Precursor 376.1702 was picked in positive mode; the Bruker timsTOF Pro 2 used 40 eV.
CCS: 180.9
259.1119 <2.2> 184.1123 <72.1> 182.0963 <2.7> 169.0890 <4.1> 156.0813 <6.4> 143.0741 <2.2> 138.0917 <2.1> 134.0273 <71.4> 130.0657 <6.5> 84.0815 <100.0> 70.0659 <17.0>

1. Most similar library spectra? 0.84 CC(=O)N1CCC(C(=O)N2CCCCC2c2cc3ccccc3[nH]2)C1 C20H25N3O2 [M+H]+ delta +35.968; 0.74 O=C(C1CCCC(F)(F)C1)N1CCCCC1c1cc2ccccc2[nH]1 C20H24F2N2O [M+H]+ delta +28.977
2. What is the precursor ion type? [M+H]+
3. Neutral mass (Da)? 375.1617
4. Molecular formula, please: C19H25N3O3S
5. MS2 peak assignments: 184.1123 C13H14N+, 134.0273 C4H8NO2S+, 84.0815 C5H10N+
6. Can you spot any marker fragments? 84.0815 = tetrahydropyridinium (piperidine type)
7. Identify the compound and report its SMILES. O=C(CCN1CCCS1(=O)=O)N1CCCCC1c1cc2ccccc2[nH]1
